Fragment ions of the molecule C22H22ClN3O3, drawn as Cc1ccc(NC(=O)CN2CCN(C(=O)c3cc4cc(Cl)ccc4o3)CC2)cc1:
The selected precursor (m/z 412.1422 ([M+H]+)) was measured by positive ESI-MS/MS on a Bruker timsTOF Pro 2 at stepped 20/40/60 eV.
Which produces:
|m/z (Th)|height|
|:---|:---|
|98.084|0.08|
|99.092|0.19|
|123.000|0.12|
|178.990|1.00|
|222.032|0.40|
|248.048|0.19|
|277.074|0.75|
|412.143|0.50|
Collision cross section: 211.0
